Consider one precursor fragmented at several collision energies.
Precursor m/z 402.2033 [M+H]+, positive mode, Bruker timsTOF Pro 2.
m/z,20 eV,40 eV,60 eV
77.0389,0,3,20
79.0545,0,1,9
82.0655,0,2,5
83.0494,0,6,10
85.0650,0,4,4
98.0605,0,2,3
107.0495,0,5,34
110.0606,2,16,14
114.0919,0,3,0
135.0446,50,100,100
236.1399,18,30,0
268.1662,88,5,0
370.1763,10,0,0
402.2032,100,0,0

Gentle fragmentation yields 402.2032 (C21H28N3O5+) as the main ion, while stronger fragmentation makes 135.0446 (C8H7O2+) the main ion.
Question: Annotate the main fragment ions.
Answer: 268.1662 C13H22N3O3+; 236.1399 C12H18N3O2+; 135.0446 C8H7O2+; 110.0606 C6H8NO+; 107.0495 C7H7O+; 77.0389 C6H5+
Question: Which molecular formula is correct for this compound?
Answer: C21H27N3O5
Question: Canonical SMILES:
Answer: Oc1ccc(C)cc1C(=O)N1CCC(OC)(c2nc(C3CCOCC3)no2)CC1
Question: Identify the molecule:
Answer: 2-{4-methoxy-4-[3-(oxan-4-yl)-1,2,4-oxadiazol-5-yl]piperidine-1-carbonyl}-4-methylphenol
